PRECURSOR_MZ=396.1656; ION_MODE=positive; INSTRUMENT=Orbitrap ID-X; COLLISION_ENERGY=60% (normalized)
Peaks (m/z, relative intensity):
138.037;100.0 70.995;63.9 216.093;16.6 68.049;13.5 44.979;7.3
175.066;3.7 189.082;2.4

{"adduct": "[M+H]+", "formula": "C21H22FN5S", "smiles": "Fc1c(-c2ccccc2)ncnc1N1CCN(Cc2csc(C3CC3)n2)CC1"}
